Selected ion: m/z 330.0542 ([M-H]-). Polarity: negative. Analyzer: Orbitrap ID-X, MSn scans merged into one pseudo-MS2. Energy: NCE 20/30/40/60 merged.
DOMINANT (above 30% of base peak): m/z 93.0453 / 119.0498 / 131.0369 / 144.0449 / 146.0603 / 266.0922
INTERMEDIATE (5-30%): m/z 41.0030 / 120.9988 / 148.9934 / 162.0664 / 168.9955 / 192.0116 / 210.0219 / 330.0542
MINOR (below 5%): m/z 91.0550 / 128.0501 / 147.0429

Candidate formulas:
C10H13F4N3O3S (+0.3 ppm), C16H14FN3S2 (+0.5 ppm), C15H13N3O4S (-3.6 ppm); 36 CHNOPSFCl formulas within 5 ppm
What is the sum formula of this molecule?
C15H13N3O4S
Annotated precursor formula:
C15H12N3O4S-
Annotated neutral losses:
O2S (sulfur dioxide) to 266.0922
What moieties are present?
amide, sulfonamide, benzene ring, pyridine
Canonical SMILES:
CN1C(C(=O)Nc2ccccn2)=C(O)c2ccccc2S1(=O)=O
Best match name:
piroxicam
